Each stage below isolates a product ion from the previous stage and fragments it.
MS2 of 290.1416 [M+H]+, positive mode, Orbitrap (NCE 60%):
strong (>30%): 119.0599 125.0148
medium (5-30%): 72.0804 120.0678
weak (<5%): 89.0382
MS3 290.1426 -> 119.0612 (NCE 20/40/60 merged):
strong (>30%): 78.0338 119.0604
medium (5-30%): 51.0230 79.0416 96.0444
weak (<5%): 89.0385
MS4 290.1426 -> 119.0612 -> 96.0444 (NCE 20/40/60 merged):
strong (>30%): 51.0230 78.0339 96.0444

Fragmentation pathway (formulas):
C16H21ClN3+ -(C9H14ClN)-> C7H7N2+
FORMULA: C16H20ClN3
CLASS: Benzene and substituted derivatives / Benzylamines
SMILES: CN(C)CCN(Cc1ccc(Cl)cc1)c1ccccn1
NAME: Chloropyramine
